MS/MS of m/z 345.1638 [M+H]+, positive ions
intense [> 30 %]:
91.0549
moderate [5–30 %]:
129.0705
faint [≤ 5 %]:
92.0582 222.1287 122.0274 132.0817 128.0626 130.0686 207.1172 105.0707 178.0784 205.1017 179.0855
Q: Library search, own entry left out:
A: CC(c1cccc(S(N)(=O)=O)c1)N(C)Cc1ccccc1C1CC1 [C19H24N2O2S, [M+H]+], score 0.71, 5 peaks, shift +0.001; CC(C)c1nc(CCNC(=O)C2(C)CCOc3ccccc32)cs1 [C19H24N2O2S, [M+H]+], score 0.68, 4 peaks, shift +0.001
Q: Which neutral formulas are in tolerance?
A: C19H24N2O2S (+2.0 ppm), C16H22F2N2O4 (+5.1 ppm), C16H28N2O2S2 (-7.8 ppm), C10H23F2N6O3P (+8.1 ppm); 64 CHNOPSFCl formulas within 10 ppm
Q: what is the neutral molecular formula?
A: C19H24N2O2S
Q: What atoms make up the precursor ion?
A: C19H25N2O2S+
Q: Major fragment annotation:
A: 222.1287 C16H16N+; 132.0817 C9H10N+; 129.0705 C10H9+; 122.0274 C3H8NO2S+; 91.0549 C7H7+
Q: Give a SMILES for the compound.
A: CCN(C)S(=O)(=O)N1CCc2ccccc2C1Cc1ccccc1
Q: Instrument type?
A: Bruker timsTOF Pro 2
Q: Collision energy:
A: 40 eV
Q: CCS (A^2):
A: 171.9
